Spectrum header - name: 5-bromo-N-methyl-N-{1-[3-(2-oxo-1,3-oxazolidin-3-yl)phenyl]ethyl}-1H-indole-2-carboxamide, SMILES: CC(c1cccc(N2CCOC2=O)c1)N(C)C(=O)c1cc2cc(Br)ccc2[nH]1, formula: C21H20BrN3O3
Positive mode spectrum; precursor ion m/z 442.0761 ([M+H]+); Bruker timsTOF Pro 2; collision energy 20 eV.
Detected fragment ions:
190.087 100 C11H12NO2+
195.976 8 C8H7BrN+
247.108 3 C13H15N2O3+
252.998 30 C10H10BrN2O+
442.078 10 C21H21BrN3O3+
